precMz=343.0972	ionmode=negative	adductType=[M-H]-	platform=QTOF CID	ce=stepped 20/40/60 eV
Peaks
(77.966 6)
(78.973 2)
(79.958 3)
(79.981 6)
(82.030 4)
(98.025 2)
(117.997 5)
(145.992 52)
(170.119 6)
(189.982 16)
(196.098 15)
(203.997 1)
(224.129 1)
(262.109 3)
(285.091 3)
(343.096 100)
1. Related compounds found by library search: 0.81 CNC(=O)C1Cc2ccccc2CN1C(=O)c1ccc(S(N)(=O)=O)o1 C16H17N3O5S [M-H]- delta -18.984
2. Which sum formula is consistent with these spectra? C14H20N2O6S
3. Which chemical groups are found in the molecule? ester; amide; sulfonamide; furan
4. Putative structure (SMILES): CC1CCC(NC(=O)COC(=O)c2ccc(S(N)(=O)=O)o2)CC1
